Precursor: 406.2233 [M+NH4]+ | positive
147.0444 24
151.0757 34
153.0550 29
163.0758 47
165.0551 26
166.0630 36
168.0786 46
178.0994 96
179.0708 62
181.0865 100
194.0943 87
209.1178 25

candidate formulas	C17H31F3O4S (-0.1 ppm), C19H29FO7 (-0.7 ppm), C22H28O6 (+2.3 ppm), C16H24N10S (-2.9 ppm), C19H33Cl2F3 (-4.3 ppm); 44 CHNOPSFCl formulas within 5 ppm
formula	C22H28O6
class	Phenylpropanoids and polyketides > Cinnamyl alcohols
smiles	COc1cc(C=CCO)ccc1OC(C)Cc1cc(OC)c(OC)c(OC)c1
instrument	Orbitrap ID-X
collision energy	60% (normalized)
